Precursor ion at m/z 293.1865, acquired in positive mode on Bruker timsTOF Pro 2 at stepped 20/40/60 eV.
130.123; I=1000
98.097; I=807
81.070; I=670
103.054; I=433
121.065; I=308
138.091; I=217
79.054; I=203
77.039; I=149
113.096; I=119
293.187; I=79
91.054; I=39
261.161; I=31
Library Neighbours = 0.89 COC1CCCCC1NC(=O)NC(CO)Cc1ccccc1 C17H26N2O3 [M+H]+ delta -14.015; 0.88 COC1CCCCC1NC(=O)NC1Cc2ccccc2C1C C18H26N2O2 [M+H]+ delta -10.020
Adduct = [M+H]+
Formula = C16H24N2O3
Diagnostic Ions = 91.054 = benzyl/tropylium; 77.039 = phenyl
Smiles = COC1CCCCC1NC(=O)NC(CO)c1ccccc1
